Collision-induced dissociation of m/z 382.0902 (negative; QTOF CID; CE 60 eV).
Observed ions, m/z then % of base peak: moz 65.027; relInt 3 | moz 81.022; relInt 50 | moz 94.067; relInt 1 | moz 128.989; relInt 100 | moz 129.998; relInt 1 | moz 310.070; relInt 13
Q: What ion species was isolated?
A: [M-H]-
Q: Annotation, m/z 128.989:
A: C4H3NO2S-
Q: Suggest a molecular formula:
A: C16H21N3O4S2
Q: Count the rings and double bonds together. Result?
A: 8
Q: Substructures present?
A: carboxylic acid, tertiary amine, sulfonamide, piperazine, thiophene
Q: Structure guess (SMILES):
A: CCn1cc(S(=O)(=O)N2CCN(Cc3cccs3)CC2)cc1C(=O)O
